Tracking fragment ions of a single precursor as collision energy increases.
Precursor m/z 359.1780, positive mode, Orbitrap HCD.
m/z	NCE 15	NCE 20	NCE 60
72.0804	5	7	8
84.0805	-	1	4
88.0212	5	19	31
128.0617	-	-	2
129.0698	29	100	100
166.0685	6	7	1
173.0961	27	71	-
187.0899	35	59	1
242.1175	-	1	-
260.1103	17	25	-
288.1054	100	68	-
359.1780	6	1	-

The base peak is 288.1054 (C16H18NO2S+) when the collision energy is low and 129.0698 (C10H9+) when it is high.
1. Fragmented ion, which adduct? [M+H]+
2. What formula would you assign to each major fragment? 288.1054 C16H18NO2S+; 260.1103 C15H18NOS+; 187.0899 C8H15N2OS+; 173.0961 C12H13O+; 129.0698 C10H9+; 88.0212 C3H6NS+
3. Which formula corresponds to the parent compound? C20H26N2O2S
4. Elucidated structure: O=C(C1CSCN1C(=O)CC1CCc2ccccc2C1)N1CCCC1
